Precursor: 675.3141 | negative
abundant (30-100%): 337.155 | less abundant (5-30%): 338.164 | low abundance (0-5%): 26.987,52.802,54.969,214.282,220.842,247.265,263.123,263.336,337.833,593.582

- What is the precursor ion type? [2M-H]-
- Based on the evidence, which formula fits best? C16H18N8O
- Annotate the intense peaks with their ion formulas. 337.155 C16H17N8O-
- Instrument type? Bruker timsTOF Pro 2
- Which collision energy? 20 eV
- Collision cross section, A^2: 284.9
